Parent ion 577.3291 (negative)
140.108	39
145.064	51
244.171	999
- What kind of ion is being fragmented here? [2M-H]-
- what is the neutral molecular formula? C17H23NO3
- Fragment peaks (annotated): 244.171 C16H22NO-, 145.064 C10H9O-, 140.108 C8H14NO-
- Calculate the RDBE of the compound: 7
- What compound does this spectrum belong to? 3-(cyclohexylcarbamoyl)-2-methyl-2-phenylpropanoic acid
- Propose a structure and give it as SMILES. CC(CC(=O)NC1CCCCC1)(C(=O)O)c1ccccc1
- Instrument: Bruker timsTOF Pro 2
- Energy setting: 60 eV
- CCS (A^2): 238.3
